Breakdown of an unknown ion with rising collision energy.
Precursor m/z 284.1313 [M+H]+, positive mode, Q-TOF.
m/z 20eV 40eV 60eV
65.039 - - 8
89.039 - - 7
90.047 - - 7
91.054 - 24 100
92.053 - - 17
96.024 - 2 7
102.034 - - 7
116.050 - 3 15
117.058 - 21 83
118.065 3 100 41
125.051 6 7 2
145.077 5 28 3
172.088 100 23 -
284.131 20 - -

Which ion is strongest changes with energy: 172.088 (C10H10N3+) at the low end, 91.054 (C7H7+) at the high end.
fragments	172.088 C10H10N3+, 118.065 C8H8N+, 116.050 C8H6N+, 91.054 C7H7+
formula	C15H14FN5
smiles	Cc1cc(CNc2ccc(F)cn2)ccc1-n1cncn1
